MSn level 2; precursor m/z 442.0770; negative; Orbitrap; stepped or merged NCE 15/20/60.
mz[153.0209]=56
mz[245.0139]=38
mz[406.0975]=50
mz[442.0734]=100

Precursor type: [M+Cl]-. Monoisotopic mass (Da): 407.1070. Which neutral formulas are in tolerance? C18H14FN9S (-0.2 ppm), C19H22ClN3O3S (+1.4 ppm), C16H26Cl2F3NOS (+2.9 ppm), C17H18FN5O4S (+3.1 ppm); 90 CHNOPSFCl formulas within 5 ppm. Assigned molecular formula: C19H22ClN3O3S. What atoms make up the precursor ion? C19H22Cl2N3O3S-. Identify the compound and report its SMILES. O=C(NCCCc1ccccc1)Nc1ccc(Cl)c(N2CCCS2(=O)=O)c1.
